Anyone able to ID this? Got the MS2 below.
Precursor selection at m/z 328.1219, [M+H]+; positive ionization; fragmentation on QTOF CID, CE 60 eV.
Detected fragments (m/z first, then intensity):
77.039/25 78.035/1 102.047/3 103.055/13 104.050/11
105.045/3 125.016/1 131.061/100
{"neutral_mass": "327.1138", "precursor_ion": "C18H19ClN3O+", "fragments": "131.061 C8H7N2+; 103.055 C8H7+; 102.047 C8H6+; 77.039 C6H5+", "diagnostic_ions": "77.039 = phenyl", "formula": "C18H18ClN3O", "rdbe": "11", "groups": "tertiary amine, benzene ring, morpholine, pyrazole, aryl chloride", "smiles": "Clc1cccc(C2CN(Cc3ccc4cn[nH]c4c3)CCO2)c1"}
